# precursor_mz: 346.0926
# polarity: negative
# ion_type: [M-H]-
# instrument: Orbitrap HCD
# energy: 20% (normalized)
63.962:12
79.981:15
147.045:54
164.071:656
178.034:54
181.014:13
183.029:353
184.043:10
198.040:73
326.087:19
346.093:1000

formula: C15H19F2NO4S
smiles: O=C(O)C(Cc1ccccc1)NS(=O)(=O)CC1CCCC1(F)F
